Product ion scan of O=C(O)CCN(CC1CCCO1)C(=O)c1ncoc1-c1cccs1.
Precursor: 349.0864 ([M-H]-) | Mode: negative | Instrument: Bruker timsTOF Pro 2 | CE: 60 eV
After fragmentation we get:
122.0072 (100, C6H4NS-), 120.9999 (34, C6H3NS-), 150.0005 (22, C7H4NOS-), 122.0123 (15), 134.0261 (6, C7H4NO2-), 80.9792 (5, C4HS-)
CCS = 190.0
